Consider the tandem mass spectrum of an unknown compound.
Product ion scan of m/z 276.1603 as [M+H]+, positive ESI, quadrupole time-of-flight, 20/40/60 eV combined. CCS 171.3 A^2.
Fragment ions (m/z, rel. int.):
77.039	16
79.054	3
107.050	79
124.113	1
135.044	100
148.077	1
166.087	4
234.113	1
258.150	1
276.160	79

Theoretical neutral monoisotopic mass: 275.1521
Which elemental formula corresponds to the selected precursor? C16H22NO3+
Indicative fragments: 77.039 = phenyl
Formula: C16H21NO3
Which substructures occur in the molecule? carboxylic acid; amide; benzene ring
Assigned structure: CN(Cc1ccc(C(=O)O)cc1)C(=O)CCC1CCC1
